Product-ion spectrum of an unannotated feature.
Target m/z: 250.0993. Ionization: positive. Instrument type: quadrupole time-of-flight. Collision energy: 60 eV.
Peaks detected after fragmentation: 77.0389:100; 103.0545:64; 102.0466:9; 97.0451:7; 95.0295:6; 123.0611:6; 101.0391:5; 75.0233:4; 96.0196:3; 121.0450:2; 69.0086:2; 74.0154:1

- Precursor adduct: [M+H]+
- Uncharged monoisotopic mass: 249.0914
- Best-matching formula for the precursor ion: C12H13FN3O2+
- Assign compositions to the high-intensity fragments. 123.0611 C8H8F+, 103.0545 C8H7+, 101.0391 C8H5+, 97.0451 C6H6F+, 96.0196 C3H2N3O+, 95.0295 C6H4F+, 77.0389 C6H5+, 75.0233 C6H3+
- Fragment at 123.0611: C8H8F+
- Determine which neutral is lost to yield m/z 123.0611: C4H5N3O2
- Which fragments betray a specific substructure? 77.0389 = phenyl
- So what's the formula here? C12H12FN3O2
- how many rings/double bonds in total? 8
- Substructure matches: ester, methoxy, benzene ring, aryl fluoride
- Structure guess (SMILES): COC(=O)c1ncn(CCc2ccccc2F)n1
